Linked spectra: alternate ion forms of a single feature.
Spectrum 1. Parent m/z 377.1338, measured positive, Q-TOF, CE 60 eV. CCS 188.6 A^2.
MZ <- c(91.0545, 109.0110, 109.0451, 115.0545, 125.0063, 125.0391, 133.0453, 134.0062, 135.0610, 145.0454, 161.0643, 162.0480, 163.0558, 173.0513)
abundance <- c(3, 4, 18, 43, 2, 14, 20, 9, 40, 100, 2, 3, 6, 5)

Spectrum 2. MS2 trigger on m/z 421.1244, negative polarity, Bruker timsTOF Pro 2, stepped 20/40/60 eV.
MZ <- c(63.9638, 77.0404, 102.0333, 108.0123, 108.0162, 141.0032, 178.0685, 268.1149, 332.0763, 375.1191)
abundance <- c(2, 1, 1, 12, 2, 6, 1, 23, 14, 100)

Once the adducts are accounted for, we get 376.1265 from 377.1338 as [M+H]+; 376.1262 from 421.1244 as [M+HCOO]-.
{"formula": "C19H21FN2O3S", "fragments": "from the [M+H]+ precursor, 145.0454 C10H6F+; 135.0610 C9H8F+; 133.0453 C9H6F+; 115.0545 C9H7+; 109.0451 C7H6F+", "smiles": "O=S(=O)(c1ccccc1CNC(=O)C1CC1c1ccc(F)cc1)N(C)C"}
